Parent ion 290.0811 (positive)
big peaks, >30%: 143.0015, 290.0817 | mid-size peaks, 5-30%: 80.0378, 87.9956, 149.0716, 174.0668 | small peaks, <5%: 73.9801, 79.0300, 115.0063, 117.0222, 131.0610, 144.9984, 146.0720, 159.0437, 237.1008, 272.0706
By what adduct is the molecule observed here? [M+H]+
What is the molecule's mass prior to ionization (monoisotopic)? 289.0730
Candidate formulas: C6H11F4N7S (+1.9 ppm), C13H12ClN5O (+2.7 ppm), C12H12N5O2P (+3.3 ppm), C11H16NO6P (+8.0 ppm); 47 CHNOPSFCl formulas within 10 ppm
Which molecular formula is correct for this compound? C13H12ClN5O
Fragment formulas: 174.0668 C9H8N3O+; 143.0015 C5H4ClN2O+; 80.0378 C4H4N2+
Write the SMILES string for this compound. Cn1ncc(Cl)c1C(=O)Nc1nc2ccccc2n1C
MS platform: Bruker timsTOF Pro 2
Which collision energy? 20/40/60 eV combined
CCS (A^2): 161.5
